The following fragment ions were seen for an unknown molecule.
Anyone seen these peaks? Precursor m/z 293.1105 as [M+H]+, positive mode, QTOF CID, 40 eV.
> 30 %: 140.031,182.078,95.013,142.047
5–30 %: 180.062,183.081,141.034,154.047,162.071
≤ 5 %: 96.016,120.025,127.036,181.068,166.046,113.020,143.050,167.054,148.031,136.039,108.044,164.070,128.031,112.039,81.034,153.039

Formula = C15H14F2N2O2
Smiles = O=C(NC1CCN(c2ccc(F)cc2F)C1)c1ccco1
Name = N-[1-(2,4-difluorophenyl)pyrrolidin-3-yl]furan-2-carboxamide
